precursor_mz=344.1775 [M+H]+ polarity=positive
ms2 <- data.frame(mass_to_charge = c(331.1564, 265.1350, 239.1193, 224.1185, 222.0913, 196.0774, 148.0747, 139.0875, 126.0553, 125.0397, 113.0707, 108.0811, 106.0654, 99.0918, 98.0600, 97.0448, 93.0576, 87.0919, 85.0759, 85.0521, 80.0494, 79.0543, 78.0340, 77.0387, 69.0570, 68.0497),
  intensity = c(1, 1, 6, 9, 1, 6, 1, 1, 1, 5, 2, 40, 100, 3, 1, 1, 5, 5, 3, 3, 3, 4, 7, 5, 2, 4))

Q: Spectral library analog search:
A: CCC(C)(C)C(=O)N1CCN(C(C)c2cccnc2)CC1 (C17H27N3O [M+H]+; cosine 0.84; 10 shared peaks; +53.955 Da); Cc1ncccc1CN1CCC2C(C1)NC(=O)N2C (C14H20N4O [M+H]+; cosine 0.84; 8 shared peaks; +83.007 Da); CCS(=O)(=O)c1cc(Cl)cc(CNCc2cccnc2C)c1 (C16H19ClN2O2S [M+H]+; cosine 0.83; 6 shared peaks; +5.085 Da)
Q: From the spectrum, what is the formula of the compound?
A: C19H22FN3O2
Q: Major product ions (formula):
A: 239.1193 C12H16FN2O2+; 196.0774 C10H11FNO2+; 108.0811 C7H10N+; 106.0654 C7H8N+; 78.0340 C5H4N+
Q: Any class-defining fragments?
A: 77.0387 = phenyl
Q: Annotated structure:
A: CC(c1cccnc1)N1CCN(C(=O)COc2ccccc2F)CC1
Q: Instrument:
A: Bruker timsTOF Pro 2
Q: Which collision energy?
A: 40 eV
Q: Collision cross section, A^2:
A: 174.1
